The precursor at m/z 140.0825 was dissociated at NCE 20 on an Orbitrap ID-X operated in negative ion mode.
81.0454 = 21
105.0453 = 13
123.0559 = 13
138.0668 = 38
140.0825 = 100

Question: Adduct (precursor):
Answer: [M-H]-
Question: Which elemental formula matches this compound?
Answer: C6H11N3O
Question: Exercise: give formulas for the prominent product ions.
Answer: 123.0559 C6H7N2O-; 105.0453 C6H5N2-; 81.0454 C4H5N2-
Question: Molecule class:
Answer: Organic nitrogen compounds > Organonitrogen compounds > Amines
Question: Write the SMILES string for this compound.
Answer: NC(CO)Cc1cnc[nH]1
Question: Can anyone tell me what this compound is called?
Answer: L-histidinol
Question: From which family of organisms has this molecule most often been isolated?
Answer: Enterobacteriaceae
